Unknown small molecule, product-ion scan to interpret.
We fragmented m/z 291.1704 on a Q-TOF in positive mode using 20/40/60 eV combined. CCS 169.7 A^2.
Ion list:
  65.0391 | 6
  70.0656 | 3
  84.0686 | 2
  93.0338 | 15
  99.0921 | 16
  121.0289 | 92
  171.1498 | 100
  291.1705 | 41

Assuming [M+H]+, subtracting the adduct gives 291.1704 - 1.0073 = 290.1631 Da for the neutral.
Accurate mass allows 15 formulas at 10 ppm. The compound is C16H22N2O3 (+0.3 ppm, 7 rings plus double bonds).
What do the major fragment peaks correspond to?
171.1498 C9H19N2O+, loss of C7H4O2
121.0289 C7H5O2+, loss of C9H18N2O
99.0921 C5H11N2+, loss of C11H12O3
93.0338 C6H5O+, loss of C10H18N2O2
65.0391 C5H5+, loss of C11H18N2O3
Hence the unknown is N1(CC2CCOC2)CCN(C(=O)c2ccccc2O)CC1, corresponding to C16H22N2O3.
Note: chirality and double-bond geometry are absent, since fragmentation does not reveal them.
